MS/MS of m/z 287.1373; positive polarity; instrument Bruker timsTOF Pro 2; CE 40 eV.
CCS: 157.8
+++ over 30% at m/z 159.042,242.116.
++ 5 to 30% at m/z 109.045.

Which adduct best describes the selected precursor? [M+H]+
If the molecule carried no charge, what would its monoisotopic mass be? 286.1293
Which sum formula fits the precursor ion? C14H18F3N2O+
For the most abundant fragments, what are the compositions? 242.116 C13H15F3N+; 159.042 C8H6F3+; 109.045 C7H6F+
The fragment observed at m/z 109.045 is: C7H6F+
Which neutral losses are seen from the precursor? CH3NO (formamide (or NH3 + CO)) to 242.116
Provide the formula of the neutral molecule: C14H17F3N2O
Rings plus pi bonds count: 6
Which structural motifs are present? amide; tertiary amine; benzene ring; piperidine; trifluoromethyl
Enter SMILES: NC(=O)C1CCCCN1Cc1ccccc1C(F)(F)F
